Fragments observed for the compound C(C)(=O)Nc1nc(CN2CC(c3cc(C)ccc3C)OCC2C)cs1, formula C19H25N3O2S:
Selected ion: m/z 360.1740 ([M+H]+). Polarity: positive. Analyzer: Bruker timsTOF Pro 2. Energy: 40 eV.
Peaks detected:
(243.0957 7) (C14H15N2S+)
(231.0956 6) (C13H15N2S+)
(206.1540 6) (C13H20NO+)
(184.1126 5) (C13H14N+)
(174.1282 29) (C12H16N+)
(156.0940 3) (C12H12+)
(155.0276 44) (C6H7N2OS+)
(148.1122 3) (C10H14N+)
(128.0166 3)
(113.0172 100) (C4H5N2S+)
(96.0449 5) (C5H6NO+)
(86.0064 3) (C3H4NS+)
